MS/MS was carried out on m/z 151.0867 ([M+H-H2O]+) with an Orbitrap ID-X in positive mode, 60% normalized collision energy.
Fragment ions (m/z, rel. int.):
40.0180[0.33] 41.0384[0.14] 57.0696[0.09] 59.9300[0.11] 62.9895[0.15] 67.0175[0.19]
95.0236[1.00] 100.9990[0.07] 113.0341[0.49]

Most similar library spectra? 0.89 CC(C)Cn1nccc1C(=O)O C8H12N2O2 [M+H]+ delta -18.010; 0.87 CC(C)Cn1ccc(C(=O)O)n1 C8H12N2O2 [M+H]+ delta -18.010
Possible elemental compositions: C8H12N2O2 (+0.7 ppm)
Which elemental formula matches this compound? C8H12N2O2
Diagnostic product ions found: 57.0696 = butyl cation
Proposed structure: CCC(C)n1ccc(C(=O)O)n1
